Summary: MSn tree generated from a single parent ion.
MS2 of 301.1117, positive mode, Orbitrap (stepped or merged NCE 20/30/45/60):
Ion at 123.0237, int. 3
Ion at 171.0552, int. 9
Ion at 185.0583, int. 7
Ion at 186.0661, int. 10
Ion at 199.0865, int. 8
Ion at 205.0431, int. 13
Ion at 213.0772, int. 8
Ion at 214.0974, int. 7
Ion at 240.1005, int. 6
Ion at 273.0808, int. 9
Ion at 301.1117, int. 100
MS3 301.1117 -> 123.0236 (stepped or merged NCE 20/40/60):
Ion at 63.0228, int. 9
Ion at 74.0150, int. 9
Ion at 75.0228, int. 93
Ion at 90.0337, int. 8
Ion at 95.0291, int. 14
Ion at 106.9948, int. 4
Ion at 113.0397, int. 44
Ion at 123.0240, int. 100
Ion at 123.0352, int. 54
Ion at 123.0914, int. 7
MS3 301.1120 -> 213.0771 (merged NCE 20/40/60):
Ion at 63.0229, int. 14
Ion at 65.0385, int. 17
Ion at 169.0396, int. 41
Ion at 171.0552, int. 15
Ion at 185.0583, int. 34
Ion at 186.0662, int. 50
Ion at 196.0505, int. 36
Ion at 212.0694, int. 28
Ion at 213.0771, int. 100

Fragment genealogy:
C15H17N4OS+ -(C4H8S)-> C11H9N4O+
Adduct: [M+H]+. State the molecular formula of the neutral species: C15H16N4OS. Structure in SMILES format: CCOc1ccc(-c2ccc3nnc(SCC)n3n2)cc1.
